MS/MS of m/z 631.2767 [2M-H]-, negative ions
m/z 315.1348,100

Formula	C17H20N2O4
Precursor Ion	C34H39N4O8-
Fragments	315.1348 C17H19N2O4-
Instrument	Bruker timsTOF Pro 2
Collision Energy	20 eV
Ccs	241.4
